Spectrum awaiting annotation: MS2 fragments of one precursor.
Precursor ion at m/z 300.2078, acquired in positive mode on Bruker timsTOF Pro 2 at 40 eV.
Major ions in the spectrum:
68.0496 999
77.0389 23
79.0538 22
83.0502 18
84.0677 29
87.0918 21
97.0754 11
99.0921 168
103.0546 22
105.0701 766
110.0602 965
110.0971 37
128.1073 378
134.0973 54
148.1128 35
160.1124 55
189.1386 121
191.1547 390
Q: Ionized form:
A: [M+H]+
Q: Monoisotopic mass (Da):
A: 299.1998
Q: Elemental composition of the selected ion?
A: C18H26N3O+
Q: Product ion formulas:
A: 110.0602 C6H8NO+, 105.0701 C8H9+, 68.0496 C4H6N+
Q: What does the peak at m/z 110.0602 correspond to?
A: C6H8NO+
Q: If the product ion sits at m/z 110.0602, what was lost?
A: C12H18N2
Q: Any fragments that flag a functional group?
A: 77.0389 = phenyl
Q: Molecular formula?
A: C18H25N3O
Q: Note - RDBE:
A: 8
Q: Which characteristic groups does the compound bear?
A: tertiary amine; benzene ring; piperazine
Q: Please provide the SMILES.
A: Cc1noc(C)c1CN1CCN(CCc2ccccc2)CC1
Q: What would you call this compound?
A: 1-[(3,5-dimethyl-1,2-oxazol-4-yl)methyl]-4-(2-phenylethyl)piperazine
